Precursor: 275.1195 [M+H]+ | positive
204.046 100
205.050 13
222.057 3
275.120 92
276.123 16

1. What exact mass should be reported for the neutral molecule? 274.1118
2. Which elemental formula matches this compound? C15H15FN2O2
3. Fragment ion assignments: 204.046 C11H7FNO2+
4. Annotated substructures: amide, benzene ring, pyrrolidine, aryl fluoride
5. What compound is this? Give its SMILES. c1cccc(F)c1-c1nc(C(=O)N2CCCC2)c(C)o1
6. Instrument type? Bruker timsTOF Pro 2
7. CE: 20 eV
8. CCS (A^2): 161.1
